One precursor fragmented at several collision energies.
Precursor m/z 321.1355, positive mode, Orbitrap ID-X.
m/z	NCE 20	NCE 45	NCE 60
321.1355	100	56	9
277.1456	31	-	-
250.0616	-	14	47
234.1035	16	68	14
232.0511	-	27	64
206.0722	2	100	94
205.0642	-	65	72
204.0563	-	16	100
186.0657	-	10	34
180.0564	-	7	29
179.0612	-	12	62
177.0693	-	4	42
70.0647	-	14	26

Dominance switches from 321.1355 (C15H18FN4O3+) to 204.0563 (C10H7FN3O+) across the collision energy range.
Adduct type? [M+H]+. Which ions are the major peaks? 277.1456 C14H18FN4O+; 234.1035 C12H13FN3O+; 232.0511 C11H7FN3O2+; 206.0722 C10H9FN3O+; 204.0563 C10H7FN3O+; 186.0657 C10H8N3O+; 179.0612 C9H8FN2O+; 70.0647 C4H8N+. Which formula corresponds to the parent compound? C15H17FN4O3. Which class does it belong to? Naphthyridines. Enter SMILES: n1(CC)cc(C(=O)O)c(=O)c2cc(F)c(N3CCNCC3)nc21. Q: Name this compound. enoxacin.
